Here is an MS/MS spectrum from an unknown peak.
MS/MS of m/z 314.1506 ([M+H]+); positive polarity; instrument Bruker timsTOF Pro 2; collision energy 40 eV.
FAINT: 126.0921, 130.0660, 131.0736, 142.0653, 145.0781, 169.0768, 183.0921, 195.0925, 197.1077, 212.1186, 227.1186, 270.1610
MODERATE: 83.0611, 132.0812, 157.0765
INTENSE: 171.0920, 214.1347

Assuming [M+H]+, subtracting the adduct gives 314.1506 - 1.0073 = 313.1433 Da for the neutral.
The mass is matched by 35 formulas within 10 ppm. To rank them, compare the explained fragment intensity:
C8H21FN7O3P +1.8 ppm, 93%
C17H19N3O3 +2.2 ppm, 93%
C10H16FN9O2 +7.1 ppm, 92%
C15H16FN7 -5.7 ppm, 89%
Rather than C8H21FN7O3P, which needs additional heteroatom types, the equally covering C17H19N3O3 is selected (+2.2 ppm, RDBE 10).
Fragment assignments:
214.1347 C13H16N3+, loss of C4H4O3
171.0920 C11H11N2+, loss of C6H9NO3
169.0768 C11H9N2+, loss of C6H11NO3
157.0765 C10H9N2+, loss of C7H11NO3
83.0611 C4H7N2+, loss of C13H13NO3
Each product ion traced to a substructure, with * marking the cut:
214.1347 *N1CCN(c2cncc3ccccc23)CC1
83.0611 *N1CCN(*)CC1
In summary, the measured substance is CC(C(=O)O)C(=O)N1CCN(c2cncc3ccccc23)CC1, of composition C17H19N3O3.
